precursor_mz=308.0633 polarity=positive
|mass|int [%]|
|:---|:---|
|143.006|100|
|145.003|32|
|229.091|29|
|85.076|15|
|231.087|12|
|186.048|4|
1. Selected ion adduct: [M+H]+
2. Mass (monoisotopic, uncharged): 307.0558
3. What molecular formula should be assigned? C11H15ClFN3O2S
4. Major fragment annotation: 229.091 C11H15ClFN2+, 143.006 C7H5ClF+, 85.076 C4H9N2+
5. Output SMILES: NS(=O)(=O)N1CCN(Cc2c(F)cccc2Cl)CC1
6. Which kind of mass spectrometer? Bruker timsTOF Pro 2
7. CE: 40 eV
8. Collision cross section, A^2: 161.2
